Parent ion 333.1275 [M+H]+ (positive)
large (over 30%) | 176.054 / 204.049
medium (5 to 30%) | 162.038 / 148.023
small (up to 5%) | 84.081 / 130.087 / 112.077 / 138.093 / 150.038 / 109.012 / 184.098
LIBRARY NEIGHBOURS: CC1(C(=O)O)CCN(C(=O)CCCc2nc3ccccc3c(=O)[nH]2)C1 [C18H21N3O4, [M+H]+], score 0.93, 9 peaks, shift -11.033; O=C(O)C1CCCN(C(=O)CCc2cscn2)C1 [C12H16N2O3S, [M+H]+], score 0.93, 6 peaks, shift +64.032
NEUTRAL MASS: 332.1195
FORMULA: C17H20N2O3S
SMILES: CC1(C(=O)O)CCN(C(=O)CCCc2nc3ccccc3s2)C1
INSTRUMENT: Bruker timsTOF Pro 2
COLLISION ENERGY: 40 eV
CCS: 176.8
